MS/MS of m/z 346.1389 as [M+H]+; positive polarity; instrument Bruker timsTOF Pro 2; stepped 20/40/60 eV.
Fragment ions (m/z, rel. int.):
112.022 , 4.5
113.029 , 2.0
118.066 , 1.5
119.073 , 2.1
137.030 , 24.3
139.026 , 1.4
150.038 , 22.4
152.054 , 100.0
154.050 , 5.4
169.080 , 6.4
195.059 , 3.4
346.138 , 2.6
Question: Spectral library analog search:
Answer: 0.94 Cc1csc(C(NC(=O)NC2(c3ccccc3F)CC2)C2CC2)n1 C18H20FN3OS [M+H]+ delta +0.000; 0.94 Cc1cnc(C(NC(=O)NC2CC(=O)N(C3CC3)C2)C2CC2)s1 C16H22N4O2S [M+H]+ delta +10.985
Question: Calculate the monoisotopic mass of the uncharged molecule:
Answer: 345.1311
Question: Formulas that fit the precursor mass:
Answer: C14H23ClF3NO3 (-0.7 ppm), C18H20FN3OS (+1.5 ppm), C16H25FNO2PS (-3.3 ppm), C19H21FNO2P (+6.5 ppm), C12H20ClF4N5 (-7.9 ppm); 65 CHNOPSFCl formulas within 10 ppm
Question: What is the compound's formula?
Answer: C18H20FN3OS
Question: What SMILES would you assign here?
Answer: Cc1csc(C(NC(=O)NC2(c3cccc(F)c3)CC2)C2CC2)n1
